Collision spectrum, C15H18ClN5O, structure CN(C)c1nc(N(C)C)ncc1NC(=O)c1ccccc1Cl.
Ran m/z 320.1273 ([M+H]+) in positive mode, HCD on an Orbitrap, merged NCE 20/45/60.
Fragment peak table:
SHORT, 0-5%: m/z 125.0149 [C7H6Cl+]; 129.0097; 130.0649; 180.0208; 180.1241 [C8H14N5+]; 275.0691 [C13H12ClN4O+]
MEDIUM, 5-30%: m/z 152.1053 [C7H12N4+]; 166.1086 [C7H12N5+]; 181.1320 [C8H15N5+]; 302.1169 [C15H17ClN5+]
TALL, 30-100%: m/z 138.9941 [C7H4ClO+]; 320.1271 [C15H19ClN5O+]
